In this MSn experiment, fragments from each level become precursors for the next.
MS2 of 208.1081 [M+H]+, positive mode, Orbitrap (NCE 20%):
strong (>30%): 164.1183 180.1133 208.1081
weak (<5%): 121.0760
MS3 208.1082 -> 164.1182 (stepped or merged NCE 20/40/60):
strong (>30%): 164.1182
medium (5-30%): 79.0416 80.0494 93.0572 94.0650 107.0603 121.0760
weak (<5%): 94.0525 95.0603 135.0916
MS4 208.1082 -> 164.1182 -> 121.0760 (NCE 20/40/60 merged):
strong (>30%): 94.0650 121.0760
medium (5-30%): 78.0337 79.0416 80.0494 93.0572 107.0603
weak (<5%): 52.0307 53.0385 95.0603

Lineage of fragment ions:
C10H14N3O2+ -(CO2)-> C9H14N3+ -(C2H5N)-> C7H9N2+
So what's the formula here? C10H13N3O2
Translate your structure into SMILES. c1(N2CCNCC2)ccnc(C(=O)O)c1
